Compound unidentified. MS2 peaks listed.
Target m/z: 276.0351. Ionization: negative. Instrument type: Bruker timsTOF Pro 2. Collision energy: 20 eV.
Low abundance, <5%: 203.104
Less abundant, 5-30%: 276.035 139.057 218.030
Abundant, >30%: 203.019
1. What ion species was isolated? [M-H]-
2. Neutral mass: 277.0420
3. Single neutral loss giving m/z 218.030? C2H2O2
4. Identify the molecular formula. C10H12FNO5S
5. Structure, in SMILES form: COc1ccc(S(=O)(=O)NCC(=O)O)c(C)c1F
